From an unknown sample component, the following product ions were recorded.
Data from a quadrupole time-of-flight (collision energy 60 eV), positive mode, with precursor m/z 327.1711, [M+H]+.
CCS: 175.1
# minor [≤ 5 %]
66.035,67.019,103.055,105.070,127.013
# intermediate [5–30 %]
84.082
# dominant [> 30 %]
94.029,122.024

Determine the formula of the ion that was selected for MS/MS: C19H23N2O3+. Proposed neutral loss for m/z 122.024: C13H19NO. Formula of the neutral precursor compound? C19H22N2O3. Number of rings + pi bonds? 10. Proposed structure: c1(C(=O)N2CCC(OCCc3ccccc3)CC2)cccnc1O.
